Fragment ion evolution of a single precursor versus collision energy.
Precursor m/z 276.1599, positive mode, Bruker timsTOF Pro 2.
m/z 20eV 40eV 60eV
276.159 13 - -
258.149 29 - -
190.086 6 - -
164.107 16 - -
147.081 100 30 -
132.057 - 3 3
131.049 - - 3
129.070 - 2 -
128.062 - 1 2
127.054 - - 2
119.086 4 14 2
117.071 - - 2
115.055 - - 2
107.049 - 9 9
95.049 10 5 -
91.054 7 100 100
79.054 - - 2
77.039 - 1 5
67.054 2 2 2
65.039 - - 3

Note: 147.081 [C10H11O+] is the top peak at low CE, replaced by 91.054 [C7H7+] once the energy is high.
adduct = [M+H]+
formula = C16H21NO3
smiles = C1CCC(O)(C(=O)NC(C)C2COc3ccccc32)C1
